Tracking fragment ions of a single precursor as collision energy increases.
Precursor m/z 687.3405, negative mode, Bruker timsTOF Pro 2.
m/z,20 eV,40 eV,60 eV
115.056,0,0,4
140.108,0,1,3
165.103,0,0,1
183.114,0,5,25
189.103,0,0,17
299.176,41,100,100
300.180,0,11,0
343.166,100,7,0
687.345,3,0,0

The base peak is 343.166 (C19H23N2O4-) when the collision energy is low and 299.176 (C18H23N2O2-) when it is high.
adduct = [2M-H]-
fragments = 343.166 C19H23N2O4-, 299.176 C18H23N2O2-, 189.103 C11H13N2O-, 183.114 C9H15N2O2-
formula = C19H24N2O4
smiles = O=C(CN1CCCCCCC1=O)NC1CC(C(=O)O)c2ccccc21
name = 3-[2-(2-oxoazocan-1-yl)acetamido]-2,3-dihydro-1H-indene-1-carboxylic acid
